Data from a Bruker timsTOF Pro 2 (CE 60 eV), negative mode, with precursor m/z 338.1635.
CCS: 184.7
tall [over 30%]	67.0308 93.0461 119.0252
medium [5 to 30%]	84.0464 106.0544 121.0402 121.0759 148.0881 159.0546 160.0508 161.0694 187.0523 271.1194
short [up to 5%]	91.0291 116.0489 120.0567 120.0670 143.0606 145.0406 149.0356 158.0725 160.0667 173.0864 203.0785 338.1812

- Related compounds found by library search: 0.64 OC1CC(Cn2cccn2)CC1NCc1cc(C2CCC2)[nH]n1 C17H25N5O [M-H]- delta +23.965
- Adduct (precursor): [M-H]-
- Formula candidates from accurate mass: C14H29NO6S (-2.3 ppm), C18H21N5O2 (+3.7 ppm), C23H21N3 (-8.2 ppm); 31 CHNOPSFCl formulas within 10 ppm
- What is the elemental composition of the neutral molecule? C18H21N5O2
- Which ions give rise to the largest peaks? 160.0508 C8H6N3O-; 119.0252 C6H3N2O-; 93.0461 C5H5N2-; 84.0464 C4H6NO-; 67.0308 C3H3N2-
- Calc. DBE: 11
- SMILES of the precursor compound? O=C(Nc1cc(C(=O)N2CCC(n3ccnc3)CC2)ccn1)C1CC1
